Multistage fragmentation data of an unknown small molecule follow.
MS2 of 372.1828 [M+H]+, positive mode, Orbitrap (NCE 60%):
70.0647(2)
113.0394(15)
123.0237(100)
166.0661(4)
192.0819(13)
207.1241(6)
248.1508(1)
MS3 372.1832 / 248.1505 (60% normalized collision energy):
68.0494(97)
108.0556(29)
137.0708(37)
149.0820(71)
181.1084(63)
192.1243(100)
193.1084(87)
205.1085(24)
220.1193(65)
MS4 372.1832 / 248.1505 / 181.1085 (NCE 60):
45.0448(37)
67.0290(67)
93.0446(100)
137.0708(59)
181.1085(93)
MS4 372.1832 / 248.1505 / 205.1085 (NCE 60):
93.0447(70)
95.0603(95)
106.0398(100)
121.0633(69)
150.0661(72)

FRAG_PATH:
C19H23FN5O2+, minus C7H5FO gives C12H18N5O+, minus C4H5N gives C8H13N4O+
C19H23FN5O2+, minus C7H5FO gives C12H18N5O+, minus C2H5N gives C10H13N4O+
Which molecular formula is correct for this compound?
C19H22FN5O2
Output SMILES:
O=C(c1cccc(F)c1)N1CCN(c2cc(N3CCOCC3)ncn2)CC1
